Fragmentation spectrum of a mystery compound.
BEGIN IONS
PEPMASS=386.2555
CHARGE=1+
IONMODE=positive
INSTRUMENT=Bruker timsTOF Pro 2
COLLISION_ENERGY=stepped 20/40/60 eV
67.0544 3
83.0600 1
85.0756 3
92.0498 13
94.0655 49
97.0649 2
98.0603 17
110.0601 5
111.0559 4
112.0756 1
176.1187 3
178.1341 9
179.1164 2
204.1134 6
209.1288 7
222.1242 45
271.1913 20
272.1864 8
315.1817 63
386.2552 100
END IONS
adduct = [M+H]+
neutral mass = 385.2478
precursor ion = C21H32N5O2+
fragments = 315.1817 C17H23N4O2+, 272.1864 C15H22N5+, 271.1913 C16H23N4+, 222.1242 C11H16N3O2+, 178.1341 C10H16N3+, 98.0603 C5H8NO+, 94.0655 C6H8N+, 92.0498 C6H6N+
neutral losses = C4H9N (pyrrolidine) to 315.1817
formula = C21H31N5O2
rdbe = 9
groups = amide, tertiary amine, urea, pyridine, piperidine, piperazine, pyrrolidine
smiles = O=C(C1CCN(C(=O)N2CCCC2)CC1)N1CCN(Cc2cccnc2)CC1
